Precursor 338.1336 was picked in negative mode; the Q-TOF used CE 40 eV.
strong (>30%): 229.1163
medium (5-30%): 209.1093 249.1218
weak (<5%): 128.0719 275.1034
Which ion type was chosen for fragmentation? [M+HCOO]-. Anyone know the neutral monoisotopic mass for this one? 293.1351. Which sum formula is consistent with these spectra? C12H18F3N3O2. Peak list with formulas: 249.1218 C11H16F3N2O-, 229.1163 C11H15F2N2O-, 209.1093 C11H14FN2O-. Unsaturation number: 4. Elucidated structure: NC(=O)NC1(C(=O)NC2CCC(C(F)(F)F)CC2)CC1.
